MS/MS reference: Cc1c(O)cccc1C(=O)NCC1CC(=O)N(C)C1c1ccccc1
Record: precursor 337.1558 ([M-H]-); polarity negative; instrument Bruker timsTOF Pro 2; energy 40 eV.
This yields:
337.1582:30[C20H21N2O3-] 157.0554:3[C10H7NO-] 150.0561:39[C8H8NO2-] 117.0723:3[C9H9-] 107.0510:100[C7H7O-] 106.0428:9[C7H6O-]
CCS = 186.8
